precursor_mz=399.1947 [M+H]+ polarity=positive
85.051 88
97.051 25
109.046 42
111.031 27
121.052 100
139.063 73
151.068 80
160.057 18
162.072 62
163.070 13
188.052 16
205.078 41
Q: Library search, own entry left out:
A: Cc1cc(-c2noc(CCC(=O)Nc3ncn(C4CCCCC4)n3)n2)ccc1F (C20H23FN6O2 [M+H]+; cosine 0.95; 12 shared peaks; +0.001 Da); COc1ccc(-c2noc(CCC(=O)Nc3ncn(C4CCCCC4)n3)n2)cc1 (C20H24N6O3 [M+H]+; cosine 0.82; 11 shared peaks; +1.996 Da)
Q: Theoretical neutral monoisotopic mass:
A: 398.1867
Q: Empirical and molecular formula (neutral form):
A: C20H23FN6O2
Q: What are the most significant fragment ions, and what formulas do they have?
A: 205.078 C11H10FN2O+; 151.068 C8H8FN2+; 109.046 C7H6F+; 97.051 C3H5N4+; 85.051 C2H5N4+
Q: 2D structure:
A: Cc1ccc(-c2noc(CCC(=O)Nc3ncn(C4CCCCC4)n3)n2)cc1F
Q: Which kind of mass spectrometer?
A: Bruker timsTOF Pro 2
Q: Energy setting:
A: 60 eV
Q: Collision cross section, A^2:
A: 195.8
